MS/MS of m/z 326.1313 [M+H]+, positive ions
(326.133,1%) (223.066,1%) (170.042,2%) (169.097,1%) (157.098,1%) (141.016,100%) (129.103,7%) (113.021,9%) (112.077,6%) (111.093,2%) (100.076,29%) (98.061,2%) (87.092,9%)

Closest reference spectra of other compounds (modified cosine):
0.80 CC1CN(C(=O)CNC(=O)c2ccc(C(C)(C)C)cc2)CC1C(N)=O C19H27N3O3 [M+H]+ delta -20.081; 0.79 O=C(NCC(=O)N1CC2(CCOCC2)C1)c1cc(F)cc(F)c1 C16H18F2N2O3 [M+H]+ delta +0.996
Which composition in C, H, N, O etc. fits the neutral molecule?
C15H17F2N3O3
What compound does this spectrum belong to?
3,4-difluoro-N-[2-(4-methyl-5-oxo-1,4-diazepan-1-yl)-2-oxoethyl]benzamide
What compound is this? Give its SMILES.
O=C(CNC(=O)c1ccc(F)c(F)c1)N1CCC(=O)N(C)CC1
MS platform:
Bruker timsTOF Pro 2
Energy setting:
40 eV
Collision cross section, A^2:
168.1
